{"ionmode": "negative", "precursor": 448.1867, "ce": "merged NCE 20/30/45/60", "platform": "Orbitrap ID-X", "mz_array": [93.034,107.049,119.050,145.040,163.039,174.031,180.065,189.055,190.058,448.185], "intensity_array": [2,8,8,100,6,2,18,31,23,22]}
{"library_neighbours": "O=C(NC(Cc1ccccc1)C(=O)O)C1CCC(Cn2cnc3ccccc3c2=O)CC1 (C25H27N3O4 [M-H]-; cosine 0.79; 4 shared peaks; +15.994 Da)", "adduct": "[M-H]-", "candidate_formulas": "C16H35NO11S (+2.0 ppm), C25H27N3O5 (-2.4 ppm), C21H28F5N3S (+3.5 ppm); 89 CHNOPSFCl formulas within 5 ppm", "formula": "C25H27N3O5", "fragments": "189.055 C11H9O3-, 180.065 C9H10NO3-, 145.040 C8H5N2O-", "smiles": "O=C(NC(Cc1ccc(O)cc1)C(=O)O)C1CCC(Cn2cnc3ccccc3c2=O)CC1"}
